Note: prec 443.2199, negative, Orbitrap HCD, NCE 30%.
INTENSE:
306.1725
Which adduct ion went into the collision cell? [M-H]-. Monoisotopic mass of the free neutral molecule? 444.2274. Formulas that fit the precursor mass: C25H28N6O2 (-0.4 ppm), C20H36F4N2S2 (+3.5 ppm), C20H38ClFO7 (-4.1 ppm), C17H35ClF2N6OS (+5.0 ppm); 68 CHNOPSFCl formulas within 5 ppm. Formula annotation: C25H28N6O2. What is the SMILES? Cc1noc(C)c1CC(=O)N1CCCC2(C1)Nc1cccnc1N=C2NCc1ccccc1.
